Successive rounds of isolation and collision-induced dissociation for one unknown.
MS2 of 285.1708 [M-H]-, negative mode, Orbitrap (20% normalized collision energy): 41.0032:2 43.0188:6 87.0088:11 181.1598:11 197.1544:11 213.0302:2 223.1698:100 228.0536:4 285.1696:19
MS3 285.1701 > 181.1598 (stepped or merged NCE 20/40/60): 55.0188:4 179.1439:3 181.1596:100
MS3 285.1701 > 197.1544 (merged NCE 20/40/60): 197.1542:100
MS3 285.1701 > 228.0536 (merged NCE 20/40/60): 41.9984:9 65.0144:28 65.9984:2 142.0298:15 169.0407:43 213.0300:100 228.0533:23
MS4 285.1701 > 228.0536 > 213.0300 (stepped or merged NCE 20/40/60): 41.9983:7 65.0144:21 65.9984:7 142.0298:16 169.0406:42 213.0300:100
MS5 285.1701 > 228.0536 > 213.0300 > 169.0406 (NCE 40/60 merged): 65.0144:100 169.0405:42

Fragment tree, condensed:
C15H25O5- -(C3H4O4)-> C12H21O-
C15H25O5- -(C3H4O3)-> C12H21O2-
1. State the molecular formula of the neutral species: C15H26O5
2. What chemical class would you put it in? Fatty acids and conjugates
3. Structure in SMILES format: C(CCCCCCCCC=C)(C(=O)O)C(O)CC(=O)O
